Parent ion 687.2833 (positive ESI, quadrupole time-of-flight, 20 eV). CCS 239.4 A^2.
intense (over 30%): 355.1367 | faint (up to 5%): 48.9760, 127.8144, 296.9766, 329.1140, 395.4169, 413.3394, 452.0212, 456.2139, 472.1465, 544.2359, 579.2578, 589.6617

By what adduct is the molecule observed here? [2M+Na]+
Neutral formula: C14H19F3N4O2
